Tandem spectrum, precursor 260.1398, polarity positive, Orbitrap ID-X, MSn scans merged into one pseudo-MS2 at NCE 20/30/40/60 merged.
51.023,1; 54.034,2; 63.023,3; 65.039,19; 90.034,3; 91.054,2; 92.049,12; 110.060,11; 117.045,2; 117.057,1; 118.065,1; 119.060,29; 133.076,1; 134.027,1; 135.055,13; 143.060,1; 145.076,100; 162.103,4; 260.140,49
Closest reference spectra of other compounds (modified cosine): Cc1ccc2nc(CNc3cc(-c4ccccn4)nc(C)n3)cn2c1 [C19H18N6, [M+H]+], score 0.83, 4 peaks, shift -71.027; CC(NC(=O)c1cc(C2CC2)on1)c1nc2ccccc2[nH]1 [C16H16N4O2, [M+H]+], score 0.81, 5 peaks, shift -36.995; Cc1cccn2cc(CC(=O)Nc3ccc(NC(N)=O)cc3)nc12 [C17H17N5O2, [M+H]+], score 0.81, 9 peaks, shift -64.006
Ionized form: [M+H]+
Mass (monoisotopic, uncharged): 259.1321
Provide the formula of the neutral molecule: C14H17N3O2
Exercise: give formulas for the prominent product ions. 145.076 C9H9N2+, 119.060 C7H7N2+, 110.060 C6H8NO+, 92.049 C6H6N+, 65.039 C5H5+
Identify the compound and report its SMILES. c1cc(C)n2cc(CNC(=O)C3CCOC3)nc2c1
